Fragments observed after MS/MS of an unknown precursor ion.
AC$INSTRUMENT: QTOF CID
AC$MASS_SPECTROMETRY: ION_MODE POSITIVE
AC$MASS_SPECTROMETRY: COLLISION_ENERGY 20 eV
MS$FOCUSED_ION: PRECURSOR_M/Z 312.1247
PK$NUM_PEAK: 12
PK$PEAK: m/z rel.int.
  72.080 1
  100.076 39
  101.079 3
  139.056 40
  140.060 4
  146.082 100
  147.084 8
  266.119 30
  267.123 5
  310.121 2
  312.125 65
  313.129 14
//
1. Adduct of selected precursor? [M+H]+
2. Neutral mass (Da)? 311.1169
3. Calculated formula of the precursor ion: C15H19FNO5+
4. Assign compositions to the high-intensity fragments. 266.119 C14H17FNO3+; 146.082 C6H12NO3+; 139.056 C8H8FO+; 100.076 C5H10NO+
5. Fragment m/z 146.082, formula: C6H12NO3+
6. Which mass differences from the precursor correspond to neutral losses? CH2O2 (formic acid (or H2O + CO)) to 266.119
7. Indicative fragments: 100.076 = methylene-morpholinium
8. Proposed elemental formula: C15H18FNO5
9. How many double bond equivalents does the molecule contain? 7
10. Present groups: carboxylic acid; amide; methoxy; benzene ring; morpholine; aryl fluoride
11. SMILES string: COc1ccc(CC(=O)N2CC(C)OC(C(=O)O)C2)cc1F
